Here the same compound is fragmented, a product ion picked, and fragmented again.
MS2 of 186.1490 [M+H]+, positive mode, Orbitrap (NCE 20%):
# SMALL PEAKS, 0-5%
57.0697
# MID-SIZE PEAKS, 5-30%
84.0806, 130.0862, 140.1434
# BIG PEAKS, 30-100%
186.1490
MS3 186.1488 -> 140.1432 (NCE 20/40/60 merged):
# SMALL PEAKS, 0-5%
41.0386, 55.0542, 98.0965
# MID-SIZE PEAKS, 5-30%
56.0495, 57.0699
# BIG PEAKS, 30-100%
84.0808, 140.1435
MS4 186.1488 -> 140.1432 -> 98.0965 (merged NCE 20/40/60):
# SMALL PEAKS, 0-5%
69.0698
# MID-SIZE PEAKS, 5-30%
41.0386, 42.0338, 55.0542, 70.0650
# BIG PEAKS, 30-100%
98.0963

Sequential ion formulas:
C10H20NO2+ -(CH2O2)-> C9H18N+ -(C3H6)-> C6H12N+
- Molecular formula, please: C10H19NO2
- Best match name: 1-isobutylpiperidine-2-carboxylic acid
- Please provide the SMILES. C(C(C)C)N1CCCCC1C(=O)O
